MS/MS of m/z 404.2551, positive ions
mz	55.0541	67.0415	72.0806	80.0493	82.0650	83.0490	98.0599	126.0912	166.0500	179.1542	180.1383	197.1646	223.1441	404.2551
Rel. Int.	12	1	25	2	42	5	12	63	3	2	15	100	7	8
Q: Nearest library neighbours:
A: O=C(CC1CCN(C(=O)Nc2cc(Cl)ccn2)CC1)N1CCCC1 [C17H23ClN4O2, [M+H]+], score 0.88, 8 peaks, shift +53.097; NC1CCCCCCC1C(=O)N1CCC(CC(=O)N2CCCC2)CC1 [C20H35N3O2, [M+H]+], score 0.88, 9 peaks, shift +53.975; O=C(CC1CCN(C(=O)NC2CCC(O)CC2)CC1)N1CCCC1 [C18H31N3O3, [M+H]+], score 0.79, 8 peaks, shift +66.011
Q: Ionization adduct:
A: [M+H]+
Q: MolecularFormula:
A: C22H33N3O4
Q: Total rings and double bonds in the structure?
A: 8
Q: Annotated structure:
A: Cc1[nH]c(C(=O)N2CCC(CC(=O)N3CCCC3)CC2)c(C)c1C(=O)OC(C)C
Q: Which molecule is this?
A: PROPAN-2-YL 2,4-DIMETHYL-5-{4-[2-OXO-2-(PYRROLIDIN-1-YL)ETHYL]PIPERIDINE-1-CARBONYL}-1H-PYRROLE-3-CARBOXYLATE
Q: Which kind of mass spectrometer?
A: Orbitrap ID-X, MSn scans merged into one pseudo-MS2
Q: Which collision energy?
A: NCE 15/20/40/60 merged
